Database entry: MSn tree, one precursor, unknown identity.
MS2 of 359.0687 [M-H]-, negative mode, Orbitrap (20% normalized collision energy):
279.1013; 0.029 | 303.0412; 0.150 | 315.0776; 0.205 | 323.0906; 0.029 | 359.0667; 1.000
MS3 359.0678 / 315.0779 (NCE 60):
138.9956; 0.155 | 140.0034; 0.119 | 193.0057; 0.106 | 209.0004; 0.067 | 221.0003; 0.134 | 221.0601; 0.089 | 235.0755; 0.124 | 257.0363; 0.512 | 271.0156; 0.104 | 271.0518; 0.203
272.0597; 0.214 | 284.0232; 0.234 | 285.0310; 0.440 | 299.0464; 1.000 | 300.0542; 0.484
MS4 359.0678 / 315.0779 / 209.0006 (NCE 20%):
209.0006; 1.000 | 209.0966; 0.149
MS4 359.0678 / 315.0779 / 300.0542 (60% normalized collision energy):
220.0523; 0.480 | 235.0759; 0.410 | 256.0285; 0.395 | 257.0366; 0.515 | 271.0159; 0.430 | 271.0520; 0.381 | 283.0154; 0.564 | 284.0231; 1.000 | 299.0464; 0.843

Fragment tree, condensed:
C19H16ClO5-, minus CO2 gives C18H16ClO3-, minus CH3 gives C17H13ClO3-
Q: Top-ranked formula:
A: C19H17ClO5
Q: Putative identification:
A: 2-Chlorounguinol
Q: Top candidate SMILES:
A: CC=C(C)c1cc(O)c(C)c2c1Oc1cc(O)c(Cl)c(C)c1C(=O)O2
